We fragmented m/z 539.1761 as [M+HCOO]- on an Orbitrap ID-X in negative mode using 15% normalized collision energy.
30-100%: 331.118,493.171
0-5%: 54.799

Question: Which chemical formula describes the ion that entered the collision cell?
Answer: C25H31O13-
Question: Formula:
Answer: C24H30O11
Question: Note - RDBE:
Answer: 10
Question: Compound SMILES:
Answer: c1(O)ccc(CCOC(=O)C2=COC(OC3OC(CO)C(O)C(O)C3O)C3C(C)C(=O)CC23)cc1
Question: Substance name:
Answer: Syringopicroside
